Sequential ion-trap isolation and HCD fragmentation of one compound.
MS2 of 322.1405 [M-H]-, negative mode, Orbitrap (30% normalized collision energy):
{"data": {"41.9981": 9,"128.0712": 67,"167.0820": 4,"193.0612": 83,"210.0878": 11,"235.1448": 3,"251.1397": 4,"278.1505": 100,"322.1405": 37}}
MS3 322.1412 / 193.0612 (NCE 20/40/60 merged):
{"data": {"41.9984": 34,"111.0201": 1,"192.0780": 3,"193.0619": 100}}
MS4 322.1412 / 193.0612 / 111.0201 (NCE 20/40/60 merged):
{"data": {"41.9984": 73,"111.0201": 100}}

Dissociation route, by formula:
C15H20N3O5-, minus C6H11NO2 gives C9H9N2O3-, minus C5H6O gives C4H3N2O2-
formula: C15H21N3O5
smiles: CC1(C(=O)O)CCN(C(=O)C2CCC3(CC2)NC(=O)NC3=O)C1
